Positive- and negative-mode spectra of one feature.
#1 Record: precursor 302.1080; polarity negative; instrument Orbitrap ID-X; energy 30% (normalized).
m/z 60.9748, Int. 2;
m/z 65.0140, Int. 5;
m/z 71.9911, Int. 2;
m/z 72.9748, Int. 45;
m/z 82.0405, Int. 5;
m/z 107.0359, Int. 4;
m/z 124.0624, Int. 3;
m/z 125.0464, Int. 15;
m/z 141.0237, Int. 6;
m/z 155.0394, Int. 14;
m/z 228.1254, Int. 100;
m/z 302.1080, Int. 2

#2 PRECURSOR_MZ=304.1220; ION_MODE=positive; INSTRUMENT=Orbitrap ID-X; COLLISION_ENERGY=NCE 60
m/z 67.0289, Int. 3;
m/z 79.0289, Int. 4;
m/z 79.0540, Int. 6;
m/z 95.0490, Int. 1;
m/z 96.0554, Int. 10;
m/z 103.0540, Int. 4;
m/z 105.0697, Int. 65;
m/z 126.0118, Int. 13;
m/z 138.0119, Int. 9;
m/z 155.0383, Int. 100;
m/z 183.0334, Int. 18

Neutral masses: 303.1153 from 302.1080 as [M-H]-; 303.1147 from 304.1220 as [M+H]+.
Identify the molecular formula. C14H17N5OS. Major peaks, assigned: from the [M-H]- precursor, 155.0394 C5H7N4S-; 141.0237 C4H5N4S-; 107.0359 C4H3N4-; 72.9748 C2HOS-. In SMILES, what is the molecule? CC(NC(=O)CSc1nc(N)cc(N)n1)c1ccccc1.
